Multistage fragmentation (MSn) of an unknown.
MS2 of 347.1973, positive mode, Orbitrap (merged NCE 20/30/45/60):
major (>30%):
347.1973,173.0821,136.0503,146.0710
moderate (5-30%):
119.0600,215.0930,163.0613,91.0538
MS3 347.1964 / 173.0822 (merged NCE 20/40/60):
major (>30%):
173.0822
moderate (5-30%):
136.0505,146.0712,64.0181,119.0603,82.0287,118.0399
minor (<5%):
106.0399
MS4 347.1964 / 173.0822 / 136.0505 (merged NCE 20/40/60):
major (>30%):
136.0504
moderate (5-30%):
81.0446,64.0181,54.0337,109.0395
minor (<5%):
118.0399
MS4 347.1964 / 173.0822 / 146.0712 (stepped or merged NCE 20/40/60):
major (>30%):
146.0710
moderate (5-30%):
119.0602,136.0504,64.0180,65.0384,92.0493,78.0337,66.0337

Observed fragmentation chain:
C20H23N6+, minus C11H14N2 gives C9H9N4+, minus CHN gives C8H8N3+
ADDUCT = [M+H]+
FORMULA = C20H22N6
SMILES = CC(C)(C)c1nc2ccccc2n1C1CN(c2nccn3nccc23)C1
